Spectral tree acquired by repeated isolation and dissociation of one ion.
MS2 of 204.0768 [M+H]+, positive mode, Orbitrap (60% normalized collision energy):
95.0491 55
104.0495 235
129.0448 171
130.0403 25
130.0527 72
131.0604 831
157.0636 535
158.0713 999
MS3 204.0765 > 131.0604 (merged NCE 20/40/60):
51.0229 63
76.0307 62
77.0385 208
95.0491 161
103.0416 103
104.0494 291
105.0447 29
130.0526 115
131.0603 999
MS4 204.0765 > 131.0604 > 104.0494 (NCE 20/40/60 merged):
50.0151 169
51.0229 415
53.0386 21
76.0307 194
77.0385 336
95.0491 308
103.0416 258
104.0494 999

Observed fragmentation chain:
C10H10N3O2+ -(C2H3NO2)-> C8H7N2+ -(CHN)-> C7H6N+
Give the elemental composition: C10H9N3O2. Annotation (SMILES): O=C(O)CNc1ncnc2ccccc12.
